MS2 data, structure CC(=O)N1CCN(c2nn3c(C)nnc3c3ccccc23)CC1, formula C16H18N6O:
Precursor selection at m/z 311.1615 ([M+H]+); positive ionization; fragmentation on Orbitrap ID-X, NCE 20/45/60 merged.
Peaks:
- intense, >30%: 311.1618 [C16H19N6O+]
- moderate, 5-30%: 56.0495 [C3H6N+]	269.1509 [C14H17N6+]	85.0759 [C4H9N2+]	157.0760	226.1088 [C12H12N5+]	185.0822 [C10H9N4+]	112.0756 [C6H10NO+]	129.0448	200.0931 [C10H10N5+]	130.0652	58.0651 [C3H8N+]
